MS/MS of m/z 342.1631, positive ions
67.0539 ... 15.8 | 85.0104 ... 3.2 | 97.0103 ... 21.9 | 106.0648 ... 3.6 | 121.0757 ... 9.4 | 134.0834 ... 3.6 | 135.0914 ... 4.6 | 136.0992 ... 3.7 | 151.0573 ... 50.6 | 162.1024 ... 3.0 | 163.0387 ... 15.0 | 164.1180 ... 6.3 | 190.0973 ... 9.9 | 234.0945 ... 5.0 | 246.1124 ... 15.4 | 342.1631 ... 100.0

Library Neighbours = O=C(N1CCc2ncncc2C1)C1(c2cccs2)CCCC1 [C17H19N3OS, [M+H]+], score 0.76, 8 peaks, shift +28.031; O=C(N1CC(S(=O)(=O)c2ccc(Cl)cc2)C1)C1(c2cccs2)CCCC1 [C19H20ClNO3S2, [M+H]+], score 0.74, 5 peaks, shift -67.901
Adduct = [M+H]+
Formula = C19H23N3OS
Fragments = 151.0573 C9H11S+; 97.0103 C5H5S+; 67.0539 C5H7+
Smiles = O=C(N1CCn2nc3c(c2C1)CCC3)C1(c2cccs2)CCCC1
Instrument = Orbitrap ID-X
Collision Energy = stepped or merged NCE 20/45/60
